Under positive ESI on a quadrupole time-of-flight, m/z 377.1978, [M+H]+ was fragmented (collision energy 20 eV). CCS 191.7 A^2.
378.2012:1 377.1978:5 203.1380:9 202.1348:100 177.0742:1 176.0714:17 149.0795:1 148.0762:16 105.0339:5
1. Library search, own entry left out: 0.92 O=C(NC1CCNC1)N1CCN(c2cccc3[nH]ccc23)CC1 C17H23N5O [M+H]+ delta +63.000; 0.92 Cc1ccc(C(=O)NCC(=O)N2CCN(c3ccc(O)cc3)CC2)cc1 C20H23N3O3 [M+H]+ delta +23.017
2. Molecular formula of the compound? C22H24N4O2
3. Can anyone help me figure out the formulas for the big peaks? 202.1348 C12H16N3+; 176.0714 C10H10NO2+; 148.0762 C9H10NO+
4. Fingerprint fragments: 105.0339 = benzoyl
5. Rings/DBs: 13
6. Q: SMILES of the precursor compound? CC(NC(=O)c1ccccc1)C(=O)N1CCN(Cc2ccc(C#N)cc2)CC1
